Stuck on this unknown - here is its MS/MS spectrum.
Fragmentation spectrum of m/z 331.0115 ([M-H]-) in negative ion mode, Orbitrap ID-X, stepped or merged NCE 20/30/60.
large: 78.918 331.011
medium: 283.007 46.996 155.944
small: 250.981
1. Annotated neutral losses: CH4S (methanethiol) to 283.007
2. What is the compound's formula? C12H17BrN2O2S
3. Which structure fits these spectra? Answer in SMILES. COC(CCSC)CNC(=O)c1cncc(Br)c1
